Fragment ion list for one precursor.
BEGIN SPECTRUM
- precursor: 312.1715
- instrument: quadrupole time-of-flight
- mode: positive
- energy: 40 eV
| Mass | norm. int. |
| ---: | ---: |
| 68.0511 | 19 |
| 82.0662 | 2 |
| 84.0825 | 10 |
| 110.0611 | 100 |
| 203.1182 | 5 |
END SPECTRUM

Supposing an [M+H]+ ion, M works out to 312.1715 - 1.0073 = 311.1642 Da.
Taking C18H21N3O2 from the 25 candidates at 10 ppm (+2.7 ppm error, RDBE 10).
Fragment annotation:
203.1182 C12H15N2O+, loss of C6H7NO
110.0611 C6H8NO+, loss of C12H14N2O
84.0825 C5H10N+, loss of C13H12N2O2; tetrahydropyridinium (piperidine type)
68.0511 C4H6N+, loss of C14H16N2O2
Assign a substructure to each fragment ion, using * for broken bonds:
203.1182 *N1CCC(Oc2ccc(C#N)cc2)CC1
110.0611 *Cc1c(C)noc1C
84.0825 *C1CCN(*)CC1
Final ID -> Cc1noc(C)c1CN1CCC(Oc2ccc(C#N)cc2)CC1 | C18H21N3O2
